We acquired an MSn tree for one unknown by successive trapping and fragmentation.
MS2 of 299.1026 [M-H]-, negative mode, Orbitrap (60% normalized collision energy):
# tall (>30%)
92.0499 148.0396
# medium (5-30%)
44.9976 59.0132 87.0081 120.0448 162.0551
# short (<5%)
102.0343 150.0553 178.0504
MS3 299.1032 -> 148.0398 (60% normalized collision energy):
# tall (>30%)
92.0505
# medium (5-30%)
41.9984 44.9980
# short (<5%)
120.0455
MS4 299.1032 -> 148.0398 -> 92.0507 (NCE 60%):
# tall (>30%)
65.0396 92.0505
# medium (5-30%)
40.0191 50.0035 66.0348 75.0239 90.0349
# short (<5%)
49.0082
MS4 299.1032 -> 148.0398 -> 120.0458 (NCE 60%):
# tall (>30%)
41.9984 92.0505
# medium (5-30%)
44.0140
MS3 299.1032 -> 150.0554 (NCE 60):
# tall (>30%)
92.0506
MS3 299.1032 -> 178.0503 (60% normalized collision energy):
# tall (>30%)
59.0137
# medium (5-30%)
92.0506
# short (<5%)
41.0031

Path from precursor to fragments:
C16H15N2O4- -(C8H9NO2)-> C8H6NO2- -(C2O2)-> C6H6N-
C16H15N2O4- -(C8H9NO2)-> C8H6NO2- -(CO)-> C7H6NO-
C16H15N2O4- -(C8H7NO2)-> C8H8NO2-
C16H15N2O4- -(C7H7NO)-> C9H8NO3-
{"formula": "C16H16N2O4", "class": "Benzenoids > Benzene and substituted derivatives", "smiles": "O=C(Nc1ccccc1)C(O)C(O)C(=O)Nc1ccccc1"}
